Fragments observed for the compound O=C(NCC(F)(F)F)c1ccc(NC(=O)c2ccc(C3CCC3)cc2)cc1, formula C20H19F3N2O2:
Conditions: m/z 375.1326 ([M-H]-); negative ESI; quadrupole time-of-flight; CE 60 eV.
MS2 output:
strong (>30%): 103.0547 103.9945 175.0313 221.0847 222.0918 247.0873
medium (5-30%): 93.0346 118.0304 124.0018 128.0377 143.0230 200.0327 203.0262 243.0358 243.0424 259.0863 287.0839 307.0890 327.0956 347.1044
CCS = 199.9
